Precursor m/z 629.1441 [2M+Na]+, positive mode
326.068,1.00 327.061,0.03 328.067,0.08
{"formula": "C12H17NO6S", "instrument": "Bruker timsTOF Pro 2", "collision_energy": "20 eV", "ccs": "238.3"}
